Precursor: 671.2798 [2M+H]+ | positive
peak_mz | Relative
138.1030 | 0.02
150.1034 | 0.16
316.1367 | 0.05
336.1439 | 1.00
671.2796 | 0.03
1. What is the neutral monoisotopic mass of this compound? 335.1358
2. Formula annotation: C16H16F3N5
3. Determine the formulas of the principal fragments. 336.1439 C16H17F3N5+, 316.1367 C16H16F2N5+, 150.1034 C8H12N3+
4. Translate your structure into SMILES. N(Cc1nnc2n1CCCCC2)c1ccc(C(F)(F)F)c(C#N)c1
5. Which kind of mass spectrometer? Bruker timsTOF Pro 2
6. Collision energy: stepped 20/40/60 eV
7. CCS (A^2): 236.1
